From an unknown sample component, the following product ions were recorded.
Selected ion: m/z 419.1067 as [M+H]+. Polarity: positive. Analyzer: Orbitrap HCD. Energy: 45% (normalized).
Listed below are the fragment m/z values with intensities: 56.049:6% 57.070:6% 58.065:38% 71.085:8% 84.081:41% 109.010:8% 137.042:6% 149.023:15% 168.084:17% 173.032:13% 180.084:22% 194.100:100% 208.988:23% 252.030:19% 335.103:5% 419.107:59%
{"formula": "C18H21F3N2O2S2", "smiles": "O=S(=O)(NCCN1CCC(c2cccs2)CC1)c1ccc(C(F)(F)F)cc1"}
